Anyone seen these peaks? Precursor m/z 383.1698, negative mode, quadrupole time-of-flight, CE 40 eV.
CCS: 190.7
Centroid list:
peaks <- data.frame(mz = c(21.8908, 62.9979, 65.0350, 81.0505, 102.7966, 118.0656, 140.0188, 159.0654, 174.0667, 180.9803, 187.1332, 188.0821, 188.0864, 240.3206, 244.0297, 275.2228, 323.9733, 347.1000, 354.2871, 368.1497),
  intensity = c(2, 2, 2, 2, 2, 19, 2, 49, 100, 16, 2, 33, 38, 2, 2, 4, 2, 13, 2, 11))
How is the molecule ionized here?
[M-H]-
Neutral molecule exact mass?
384.1773
Annotate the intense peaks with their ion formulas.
368.1497 C17H19F3N4O2-, 188.0821 C10H10N3O-, 174.0667 C9H8N3O-, 118.0656 C8H8N-
What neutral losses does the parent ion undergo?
CH3 (a methyl radical) to 368.1497
Best-fit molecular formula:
C18H23F3N4O2
Tentative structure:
Cc1nc2c(c(C)c1CCC(=O)N1CCCC(C(F)(F)F)C1)c(=O)[nH]n2C
